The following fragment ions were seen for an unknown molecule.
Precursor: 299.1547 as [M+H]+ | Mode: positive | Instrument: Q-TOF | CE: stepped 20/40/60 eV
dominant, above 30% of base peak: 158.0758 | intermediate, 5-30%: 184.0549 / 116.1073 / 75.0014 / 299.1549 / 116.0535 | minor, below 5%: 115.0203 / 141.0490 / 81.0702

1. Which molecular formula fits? C13H22N4O2S
2. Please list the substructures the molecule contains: alcohol; urea
3. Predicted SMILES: c1(CCCC)nnc(NC(=O)NC2(CO)CCCC2)s1
